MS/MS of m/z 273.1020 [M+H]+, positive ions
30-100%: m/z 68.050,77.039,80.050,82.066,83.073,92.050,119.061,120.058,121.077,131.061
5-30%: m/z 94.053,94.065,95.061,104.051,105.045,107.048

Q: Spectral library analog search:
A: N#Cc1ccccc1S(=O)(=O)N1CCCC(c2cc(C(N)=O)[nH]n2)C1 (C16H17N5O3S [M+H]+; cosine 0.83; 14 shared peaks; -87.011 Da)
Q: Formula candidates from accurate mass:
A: C10H16N4O3S (+1.5 ppm), C8H18F2N4S2 (+2.3 ppm), C11H17N2O4P (+7.8 ppm), C10H16F4N2S (-8.5 ppm); 31 CHNOPSFCl formulas within 10 ppm
Q: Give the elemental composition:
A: C10H16N4O3S
Q: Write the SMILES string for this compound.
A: CS(=O)(=O)N1CCCC(c2cc(C(N)=O)[nH]n2)C1
Q: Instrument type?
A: Bruker timsTOF Pro 2
Q: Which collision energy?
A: 60 eV
Q: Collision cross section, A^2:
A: 159.3
